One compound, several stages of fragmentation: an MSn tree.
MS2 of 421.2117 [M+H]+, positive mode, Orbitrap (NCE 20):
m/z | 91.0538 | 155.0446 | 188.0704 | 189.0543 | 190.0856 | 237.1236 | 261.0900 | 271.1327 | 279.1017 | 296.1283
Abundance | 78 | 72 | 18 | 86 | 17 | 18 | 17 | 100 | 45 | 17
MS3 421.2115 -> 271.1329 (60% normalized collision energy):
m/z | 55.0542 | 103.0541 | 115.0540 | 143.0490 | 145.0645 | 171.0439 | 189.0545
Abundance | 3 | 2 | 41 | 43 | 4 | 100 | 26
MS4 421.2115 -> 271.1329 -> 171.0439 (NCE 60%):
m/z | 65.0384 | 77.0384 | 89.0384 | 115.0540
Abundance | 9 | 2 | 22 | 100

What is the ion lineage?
C25H29N2O4+ -(C8H10N2O)-> C17H19O3+
Composition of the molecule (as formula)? C25H28N2O4. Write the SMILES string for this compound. c1cccc(COc2ccccc2C2NC(=O)NC(C)=C2C(=O)OC2CCCC2C)c1.
